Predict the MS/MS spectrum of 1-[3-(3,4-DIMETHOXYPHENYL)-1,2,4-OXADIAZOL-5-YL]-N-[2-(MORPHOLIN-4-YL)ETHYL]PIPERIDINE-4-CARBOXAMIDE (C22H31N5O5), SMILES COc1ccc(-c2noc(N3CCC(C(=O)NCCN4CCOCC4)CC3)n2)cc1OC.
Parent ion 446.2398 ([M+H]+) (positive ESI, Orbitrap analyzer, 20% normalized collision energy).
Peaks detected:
LARGE [> 30 %]: 446.239 / 114.091
MEDIUM [5–30 %]: 224.176 / 181.097
SMALL [≤ 5 %]: 359.171 / 268.166
